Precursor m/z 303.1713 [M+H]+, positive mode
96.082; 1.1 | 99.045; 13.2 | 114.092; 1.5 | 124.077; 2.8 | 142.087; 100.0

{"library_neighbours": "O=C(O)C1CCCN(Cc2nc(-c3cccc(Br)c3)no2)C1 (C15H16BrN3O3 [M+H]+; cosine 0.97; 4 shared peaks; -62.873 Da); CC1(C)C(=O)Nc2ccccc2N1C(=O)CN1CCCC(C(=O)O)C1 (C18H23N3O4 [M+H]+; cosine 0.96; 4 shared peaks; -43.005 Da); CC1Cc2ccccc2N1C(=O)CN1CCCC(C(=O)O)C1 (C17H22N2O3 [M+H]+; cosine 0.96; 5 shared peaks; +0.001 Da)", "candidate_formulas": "C8H24FN6O3P (+2.9 ppm), C17H22N2O3 (+3.2 ppm), C14H26N2O3S (-7.9 ppm), C12H20F2N6O (-8.7 ppm); 22 CHNOPSFCl formulas within 10 ppm", "formula": "C17H22N2O3", "precursor_ion": "C17H23N2O3+", "fragments": "142.087 C7H12NO2+; 99.045 C5H7O2+", "smiles": "OC(=O)C1CCCN(CC(=O)N2CCCc3ccccc32)C1", "instrument": "Bruker timsTOF Pro 2", "collision_energy": "40 eV", "ccs": "174.8"}
